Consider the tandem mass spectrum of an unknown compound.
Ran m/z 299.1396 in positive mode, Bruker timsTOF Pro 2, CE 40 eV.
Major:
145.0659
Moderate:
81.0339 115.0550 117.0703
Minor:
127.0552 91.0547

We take [M+H]+, so the intact neutral weighs 299.1396 - 1.0073 = 298.1323 Da.
33 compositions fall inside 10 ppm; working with C17H18N2O3 (+1.9 ppm; RDBE 10).
Peak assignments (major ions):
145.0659 C10H9O+, loss of C7H10N2O2
127.0552 C10H7+, loss of C7H12N2O3
117.0703 C9H9+, loss of C8H10N2O3
115.0550 C9H7+, loss of C8H12N2O3
81.0339 C5H5O+, loss of C12H14N2O2
Confirmed: Cc1c(CNC(=O)N(C)Cc2ccco2)oc2ccccc12 (C17H18N2O3).
